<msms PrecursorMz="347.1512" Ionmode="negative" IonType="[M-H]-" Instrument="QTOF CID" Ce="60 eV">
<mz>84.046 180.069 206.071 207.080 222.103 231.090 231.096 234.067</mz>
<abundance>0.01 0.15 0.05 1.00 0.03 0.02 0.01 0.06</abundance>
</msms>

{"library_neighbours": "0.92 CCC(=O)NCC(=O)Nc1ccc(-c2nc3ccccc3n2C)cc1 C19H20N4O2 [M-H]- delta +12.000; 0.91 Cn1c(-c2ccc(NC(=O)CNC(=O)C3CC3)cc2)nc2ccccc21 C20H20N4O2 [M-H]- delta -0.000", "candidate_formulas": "C20H20N4O2 (-0.4 ppm), C13H25F4N2O2P (-1.4 ppm), C15H23F3N4S (-3.1 ppm), C16H28O6S (-6.3 ppm), C10H23F3N6O2S (+8.5 ppm); 57 CHNOPSFCl formulas within 10 ppm", "formula": "C20H20N4O2", "precursor_ion": "C20H19N4O2-", "fragments": "234.067 C14H8N3O-; 206.071 C13H8N3-", "groups": "amide; lactam; benzene ring; imidazole", "smiles": "c1ccc2nc(-c3ccc(NC(=O)C4CC(=O)N(C)C4)cc3)n(C)c2c1"}
